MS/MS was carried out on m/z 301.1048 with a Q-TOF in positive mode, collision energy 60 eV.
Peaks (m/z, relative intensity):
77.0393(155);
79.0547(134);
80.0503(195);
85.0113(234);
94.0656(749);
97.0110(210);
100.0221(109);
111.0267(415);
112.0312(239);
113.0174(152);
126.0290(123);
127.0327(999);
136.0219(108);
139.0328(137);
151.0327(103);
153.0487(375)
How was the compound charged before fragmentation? [M+H]+
Assigned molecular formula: C13H20N2O2S2
Can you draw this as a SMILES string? O=S1(=O)CCC(c2csc(NC3CCCCC3)n2)C1
